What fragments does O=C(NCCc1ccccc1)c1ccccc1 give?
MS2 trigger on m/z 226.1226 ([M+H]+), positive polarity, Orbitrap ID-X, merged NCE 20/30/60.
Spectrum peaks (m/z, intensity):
intense, >30%: 105.033, 105.070 | moderate, 5-30%: 79.054, 95.049, 103.054, 226.123 | faint, <5%: 53.038, 77.038
